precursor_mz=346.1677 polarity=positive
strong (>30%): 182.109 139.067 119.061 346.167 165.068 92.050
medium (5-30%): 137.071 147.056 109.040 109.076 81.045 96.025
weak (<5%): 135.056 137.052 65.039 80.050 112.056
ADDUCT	[M+H]+
FORMULA	C17H20FN5O2
PRECURSOR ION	C17H21FN5O2+
SMILES	O=C(c1c[nH]nc1C1CCOC1)N1CCN(c2ccc(F)cn2)CC1
INSTRUMENT	Bruker timsTOF Pro 2
COLLISION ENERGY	stepped 20/40/60 eV
CCS	177.9
